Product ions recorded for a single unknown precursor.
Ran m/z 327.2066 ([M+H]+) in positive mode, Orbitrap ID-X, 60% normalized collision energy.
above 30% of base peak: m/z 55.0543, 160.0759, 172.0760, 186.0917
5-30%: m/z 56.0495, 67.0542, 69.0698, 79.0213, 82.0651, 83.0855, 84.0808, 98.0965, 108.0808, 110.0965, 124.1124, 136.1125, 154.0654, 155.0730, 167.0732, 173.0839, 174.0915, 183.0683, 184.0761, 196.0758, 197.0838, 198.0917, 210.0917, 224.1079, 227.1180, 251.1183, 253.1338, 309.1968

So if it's [M+H]+, the molecule itself is 327.2066 - 1.0073 = 326.1993 Da.
At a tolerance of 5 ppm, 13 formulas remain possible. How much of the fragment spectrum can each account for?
C20H26N2O2 -0.3 ppm, 95%
C10H24F2N8O2 +0.9 ppm, 75%
C15H27ClN6 +2.3 ppm, 90%
Only C20H26N2O2 explains m/z 309.1968, assigning it to C20H25N2O+; C15H27ClN6 does not.
Given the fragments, C20H26N2O2 is the most plausible formula (-0.3 ppm; RDBE 9).
Key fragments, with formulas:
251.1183 C16H15N2O+, loss of C4H12O
210.0917 C14H12NO+, loss of C6H15NO
198.0917 C13H12NO+, loss of C7H15NO
186.0917 C12H12NO+, loss of C8H15NO
184.0761 C12H10NO+, loss of C8H17NO
172.0760 C11H10NO+, loss of C9H17NO
160.0759 C10H10NO+, loss of C10H17NO
110.0965 C7H12N+, loss of C13H15NO2
55.0543 C4H7+, loss of C16H20N2O2
Output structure CCC1CN2CCC1CC2C(O)c1ccnc2ccc(OC)cc12, formula C20H26N2O2.
What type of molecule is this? Alkaloids and derivatives > Cinchona alkaloids
Most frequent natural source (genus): Cinchona
